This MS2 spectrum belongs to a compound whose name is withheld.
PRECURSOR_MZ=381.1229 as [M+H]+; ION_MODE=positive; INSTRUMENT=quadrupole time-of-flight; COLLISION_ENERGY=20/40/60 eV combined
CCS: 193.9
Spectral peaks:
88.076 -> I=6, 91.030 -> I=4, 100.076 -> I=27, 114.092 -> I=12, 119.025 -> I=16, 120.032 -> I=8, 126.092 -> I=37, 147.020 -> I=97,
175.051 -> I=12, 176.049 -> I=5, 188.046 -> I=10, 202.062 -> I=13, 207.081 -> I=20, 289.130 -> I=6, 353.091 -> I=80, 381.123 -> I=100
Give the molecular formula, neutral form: C16H20N4O5S
SMILES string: CCc1noc2ncc(C(=O)N3CC(S(=O)(=O)N4CCOCC4)C3)cc12
